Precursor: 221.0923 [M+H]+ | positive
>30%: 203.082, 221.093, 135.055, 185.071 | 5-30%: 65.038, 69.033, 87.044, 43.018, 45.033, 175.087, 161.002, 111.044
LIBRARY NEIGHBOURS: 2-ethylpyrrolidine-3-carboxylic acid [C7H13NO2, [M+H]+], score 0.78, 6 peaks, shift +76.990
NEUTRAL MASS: 220.0848
FORMULA: C11H12N2O3
PRECURSOR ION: C11H13N2O3+
SMILES: O=C(O)CCCNc1nc2ccccc2o1
INSTRUMENT: Orbitrap ID-X, MSn scans merged into one pseudo-MS2
COLLISION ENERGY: NCE 20/30/40/60 merged
